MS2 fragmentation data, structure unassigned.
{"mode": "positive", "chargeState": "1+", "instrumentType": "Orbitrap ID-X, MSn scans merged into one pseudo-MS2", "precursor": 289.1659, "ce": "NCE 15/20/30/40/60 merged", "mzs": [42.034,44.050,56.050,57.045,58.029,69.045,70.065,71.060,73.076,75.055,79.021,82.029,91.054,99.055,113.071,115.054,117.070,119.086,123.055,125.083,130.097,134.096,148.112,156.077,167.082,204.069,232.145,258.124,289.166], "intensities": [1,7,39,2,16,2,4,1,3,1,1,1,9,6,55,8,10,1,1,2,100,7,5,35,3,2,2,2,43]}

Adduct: [M+H]+
Formula: C15H20N4O2
Smiles: c1cccc(C2CC2NC(=O)N2CC(NC(=O)NC)C2)c1
Name: 3-[(methylcarbamoyl)amino]-N-[(1R,2S)-2-phenylcyclopropyl]azetidine-1-carboxamide
